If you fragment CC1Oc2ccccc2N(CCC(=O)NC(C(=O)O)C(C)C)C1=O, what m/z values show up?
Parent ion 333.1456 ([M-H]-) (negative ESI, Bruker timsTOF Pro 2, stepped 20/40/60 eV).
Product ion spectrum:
strong (>30%): 162.0560 [C9H8NO2-] 170.0823 [C8H12NO3-]
medium (5-30%): 108.0449 [C6H6NO-] 118.0300 [C7H4NO-] 126.0926 [C7H12NO-] 134.0247 [C7H4NO2-] 134.0613 [C8H8NO-] 144.0453 [C9H6NO-] 333.1457 [C17H21N2O5-]
weak (<5%): 116.0722 [C5H10NO2-] 120.0462 [C7H6NO-] 124.0768 [C7H10NO-]
Ion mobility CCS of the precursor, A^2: 178.0
